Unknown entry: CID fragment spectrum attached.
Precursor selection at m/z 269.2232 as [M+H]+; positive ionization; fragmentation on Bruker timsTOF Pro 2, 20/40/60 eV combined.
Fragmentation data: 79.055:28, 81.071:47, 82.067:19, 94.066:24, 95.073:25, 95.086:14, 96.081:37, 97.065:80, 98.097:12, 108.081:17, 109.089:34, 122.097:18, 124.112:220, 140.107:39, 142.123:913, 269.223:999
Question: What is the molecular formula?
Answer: C15H28N2O2
Question: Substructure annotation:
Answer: amide; alcohol; tertiary amine; piperidine
Question: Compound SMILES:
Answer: CC(O)C1CCN(CC(=O)N2CCCCCC2)CC1
Question: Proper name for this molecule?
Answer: 1-(azepan-1-yl)-2-[4-(1-hydroxyethyl)piperidin-1-yl]ethan-1-one
